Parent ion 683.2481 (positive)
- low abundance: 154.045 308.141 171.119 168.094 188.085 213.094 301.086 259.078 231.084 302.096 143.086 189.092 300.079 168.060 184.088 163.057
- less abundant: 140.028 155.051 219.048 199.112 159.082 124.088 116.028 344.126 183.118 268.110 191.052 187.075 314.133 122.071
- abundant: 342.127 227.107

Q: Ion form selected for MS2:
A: [2M+H]+
Q: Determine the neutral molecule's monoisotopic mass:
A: 341.1198
Q: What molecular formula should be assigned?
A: C18H19N3O2S
Q: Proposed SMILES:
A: C=CCn1c(C)nnc1SCc1cc(=O)oc2cc(C)c(C)cc12
Q: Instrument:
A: Bruker timsTOF Pro 2
Q: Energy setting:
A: 60 eV
Q: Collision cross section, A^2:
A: 250.5
